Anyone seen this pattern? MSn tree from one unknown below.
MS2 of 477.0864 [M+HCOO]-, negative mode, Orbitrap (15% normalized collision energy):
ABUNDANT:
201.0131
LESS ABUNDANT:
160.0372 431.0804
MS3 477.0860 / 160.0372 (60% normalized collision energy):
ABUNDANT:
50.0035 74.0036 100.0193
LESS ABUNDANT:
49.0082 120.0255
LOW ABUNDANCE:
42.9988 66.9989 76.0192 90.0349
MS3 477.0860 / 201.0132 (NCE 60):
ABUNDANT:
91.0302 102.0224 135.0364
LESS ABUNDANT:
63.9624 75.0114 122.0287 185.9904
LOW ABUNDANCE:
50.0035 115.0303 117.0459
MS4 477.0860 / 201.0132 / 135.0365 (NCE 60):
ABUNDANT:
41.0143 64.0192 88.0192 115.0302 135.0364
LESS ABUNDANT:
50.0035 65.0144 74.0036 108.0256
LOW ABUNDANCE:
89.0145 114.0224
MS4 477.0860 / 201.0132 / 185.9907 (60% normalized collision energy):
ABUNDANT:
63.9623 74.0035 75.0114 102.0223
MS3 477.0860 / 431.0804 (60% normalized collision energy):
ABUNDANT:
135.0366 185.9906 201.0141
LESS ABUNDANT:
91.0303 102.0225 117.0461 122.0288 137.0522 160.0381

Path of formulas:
C18H17F4N4O5S-, minus CH2O2 gives C17H15F4N4O3S-
FORMULA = C17H16F4N4O3S
SMILES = CN1c2ccc(F)cc2N(CCNC(=O)Nc2ccccc2C(F)(F)F)S1(=O)=O
